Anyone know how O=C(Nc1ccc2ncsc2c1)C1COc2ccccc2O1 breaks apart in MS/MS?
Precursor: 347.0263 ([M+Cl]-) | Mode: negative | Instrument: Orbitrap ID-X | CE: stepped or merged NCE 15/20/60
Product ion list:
SMALL, below 5%: 115.0079,156.9869 [C8HN2S-],184.9818 [C9HN2OS-]
MEDIUM, 5-30%: 109.0288 [C6H5O2-],149.0237 [C8H5O3-]
LARGE, above 30% of base peak: 93.0339 [C6H5O-],121.0288,311.0495 [C16H11N2O3S-]
